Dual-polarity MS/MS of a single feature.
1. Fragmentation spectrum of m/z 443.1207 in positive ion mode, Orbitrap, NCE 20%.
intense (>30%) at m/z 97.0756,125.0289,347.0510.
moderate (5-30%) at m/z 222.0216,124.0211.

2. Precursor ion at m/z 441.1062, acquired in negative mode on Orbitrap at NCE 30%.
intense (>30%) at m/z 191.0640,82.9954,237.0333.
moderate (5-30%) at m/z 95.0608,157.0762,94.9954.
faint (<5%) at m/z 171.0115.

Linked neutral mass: 442.1134 from 443.1207 as [M+H]+, 442.1135 from 441.1062 as [M-H]-
Molecular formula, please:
C21H22N4O3S2
What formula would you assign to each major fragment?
from the [M-H]- precursor, 237.0333 C10H9N2O3S-; 191.0640 C10H11N2S-
Give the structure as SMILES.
Cc1cc(C)n(C(CNS(=O)(=O)c2ccc(-c3coc(C)n3)cc2)c2cccs2)n1
